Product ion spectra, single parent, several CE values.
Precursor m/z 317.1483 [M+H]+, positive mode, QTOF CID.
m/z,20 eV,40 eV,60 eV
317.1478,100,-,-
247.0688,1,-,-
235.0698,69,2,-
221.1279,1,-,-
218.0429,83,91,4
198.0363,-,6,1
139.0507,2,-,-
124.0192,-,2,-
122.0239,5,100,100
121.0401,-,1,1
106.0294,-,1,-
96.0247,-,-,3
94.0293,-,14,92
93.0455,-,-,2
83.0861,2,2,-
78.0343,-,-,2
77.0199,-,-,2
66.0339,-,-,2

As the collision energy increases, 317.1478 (C15H20F3N2O2+) gives way to 122.0239 (C6H4NO2+) as the dominant ion.
1. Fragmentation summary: 235.0698 C9H10F3N2O2+, 218.0429 C9H7F3NO2+, 122.0239 C6H4NO2+, 94.0293 C5H4NO+
2. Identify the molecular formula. C15H19F3N2O2
3. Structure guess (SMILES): CC(Oc1ncccc1C(=O)NCC1(C)CCC1)C(F)(F)F
